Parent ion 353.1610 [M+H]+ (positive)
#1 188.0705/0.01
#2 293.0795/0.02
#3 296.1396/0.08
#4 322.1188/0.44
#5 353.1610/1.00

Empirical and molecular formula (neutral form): C19H20N4O3. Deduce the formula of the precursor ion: C19H21N4O3+. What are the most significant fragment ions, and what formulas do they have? 322.1188 C18H16N3O3+; 296.1396 C17H18N3O2+. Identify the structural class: Benzodiazepines. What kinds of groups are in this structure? aniline nitrogen, urea, benzene ring. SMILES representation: CNC(=O)N1N=C(c2ccc(N)cc2)c2cc3c(cc2CC1C)OCO3. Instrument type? Orbitrap ID-X. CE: NCE 20.
